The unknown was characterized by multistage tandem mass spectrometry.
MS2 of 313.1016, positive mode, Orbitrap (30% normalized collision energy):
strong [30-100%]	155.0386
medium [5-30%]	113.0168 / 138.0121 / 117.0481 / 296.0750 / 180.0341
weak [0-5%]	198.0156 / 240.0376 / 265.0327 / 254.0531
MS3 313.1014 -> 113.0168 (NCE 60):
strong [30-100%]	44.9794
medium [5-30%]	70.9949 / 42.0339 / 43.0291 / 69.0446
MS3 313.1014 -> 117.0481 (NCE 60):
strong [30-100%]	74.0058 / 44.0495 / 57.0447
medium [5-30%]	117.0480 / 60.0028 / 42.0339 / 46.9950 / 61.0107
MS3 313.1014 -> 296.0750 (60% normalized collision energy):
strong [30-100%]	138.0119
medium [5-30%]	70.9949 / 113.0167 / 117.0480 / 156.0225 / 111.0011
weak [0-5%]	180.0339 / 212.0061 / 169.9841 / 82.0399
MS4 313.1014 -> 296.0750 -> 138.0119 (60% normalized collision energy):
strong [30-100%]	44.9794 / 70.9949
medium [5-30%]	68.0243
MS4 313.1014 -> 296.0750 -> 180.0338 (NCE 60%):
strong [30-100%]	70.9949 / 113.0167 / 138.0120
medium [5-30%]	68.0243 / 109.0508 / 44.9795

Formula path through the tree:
C10H17N8S2+ -(C6H12N6S)-> C4H5N2S+
C10H17N8S2+ -(C6H8N6S)-> C4H9N2S+
C10H17N8S2+ -(H3N)-> C10H14N7S2+ -(C5H10N4S)-> C5H4N3S+
Adduct	[M+H]+
Formula	C10H16N8S2
Class	Organoheterocyclic compounds > Azoles > Thiazoles
Smiles	CN=C(NC#N)NCCSCc1csc(N=C(N)N)n1
Name	Tiotidine
